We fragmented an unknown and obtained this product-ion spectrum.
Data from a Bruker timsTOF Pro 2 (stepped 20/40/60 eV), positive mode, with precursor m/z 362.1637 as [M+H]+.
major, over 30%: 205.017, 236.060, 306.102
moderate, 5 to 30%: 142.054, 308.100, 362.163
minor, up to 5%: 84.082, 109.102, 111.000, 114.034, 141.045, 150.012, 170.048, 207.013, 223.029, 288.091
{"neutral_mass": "361.1557", "precursor_ion": "C19H25ClN3O2+", "fragments": "306.102 C15H17ClN3O2+; 236.060 C11H11ClN3O+; 205.017 C10H6ClN2O+", "neutral_losses": "C4H8 (butene) to 306.102", "formula": "C19H24ClN3O2", "rdbe": "9", "groups": "amide; benzene ring; pyrazole; aryl chloride", "name": "N-[3-(tert-butoxy)cyclobutyl]-1-(4-chlorophenyl)-N-methyl-1H-pyrazole-3-carboxamide", "smiles": "CN(C(=O)c1ccn(-c2ccc(Cl)cc2)n1)C1CC(OC(C)(C)C)C1"}
